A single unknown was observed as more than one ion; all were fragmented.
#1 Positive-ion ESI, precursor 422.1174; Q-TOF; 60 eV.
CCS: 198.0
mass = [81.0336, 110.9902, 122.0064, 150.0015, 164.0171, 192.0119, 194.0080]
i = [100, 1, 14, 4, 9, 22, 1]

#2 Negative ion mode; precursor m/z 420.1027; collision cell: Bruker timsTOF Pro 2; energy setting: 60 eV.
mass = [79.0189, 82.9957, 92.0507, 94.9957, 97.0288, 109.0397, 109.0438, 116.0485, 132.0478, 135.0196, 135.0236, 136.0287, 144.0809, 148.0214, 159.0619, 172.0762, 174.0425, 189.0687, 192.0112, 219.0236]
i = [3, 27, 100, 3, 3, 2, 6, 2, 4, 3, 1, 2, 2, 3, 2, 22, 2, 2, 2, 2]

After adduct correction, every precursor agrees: 421.1101 from 422.1174 as [M+H]+, 421.1100 from 420.1027 as [M-H]-.
{"formula": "C22H19N3O4S", "fragments": "from the [M+H]+ precursor, 192.0119 C9H6NO2S+, 164.0171 C8H6NOS+, 150.0015 C7H4NOS+, 122.0064 C6H4NS+, 81.0336 C5H5O+", "smiles": "Cc1oc(-c2cccs2)nc1C(=O)N(CC(=O)Nc1ccccc1)Cc1ccco1", "name": "2-{N-[(furan-2-yl)methyl]-1-[5-methyl-2-(thiophen-2-yl)-1,3-oxazol-4-yl]formamido}-N-phenylacetamide"}
